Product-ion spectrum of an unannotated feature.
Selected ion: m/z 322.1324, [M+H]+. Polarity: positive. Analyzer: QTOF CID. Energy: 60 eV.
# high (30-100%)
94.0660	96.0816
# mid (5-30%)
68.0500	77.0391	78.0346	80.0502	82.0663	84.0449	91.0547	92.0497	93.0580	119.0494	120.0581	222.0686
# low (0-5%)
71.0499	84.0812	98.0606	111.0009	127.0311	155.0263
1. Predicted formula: C16H20ClN3O2
2. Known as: 2-[(2S,4R)-1-[2-(2-chlorophenoxy)ethyl]-4-methoxypyrrolidin-2-yl]-1H-imidazole
3. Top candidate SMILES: COC1CC(c2ncc[nH]2)N(CCOc2ccccc2Cl)C1
